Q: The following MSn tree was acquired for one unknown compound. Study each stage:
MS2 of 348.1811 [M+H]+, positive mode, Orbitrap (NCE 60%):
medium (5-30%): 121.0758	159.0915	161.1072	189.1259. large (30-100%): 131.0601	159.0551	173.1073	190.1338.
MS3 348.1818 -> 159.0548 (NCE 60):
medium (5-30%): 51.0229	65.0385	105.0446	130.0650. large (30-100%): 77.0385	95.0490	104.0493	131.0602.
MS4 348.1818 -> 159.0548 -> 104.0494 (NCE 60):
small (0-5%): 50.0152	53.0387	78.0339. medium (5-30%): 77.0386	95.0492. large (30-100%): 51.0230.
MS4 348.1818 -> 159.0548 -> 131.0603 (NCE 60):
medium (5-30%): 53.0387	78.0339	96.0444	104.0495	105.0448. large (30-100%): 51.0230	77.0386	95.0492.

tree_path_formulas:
C20H22N5O+ -(C11H15N3)-> C9H7N2O+ -(C2HNO)-> C7H6N+
C20H22N5O+ -(C11H15N3)-> C9H7N2O+ -(CO)-> C8H7N2+
What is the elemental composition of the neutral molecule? C20H21N5O. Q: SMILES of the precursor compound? c12ccccc1n[nH]c2CC(=O)N1Cc2ncccc2N2CCCC2C1.
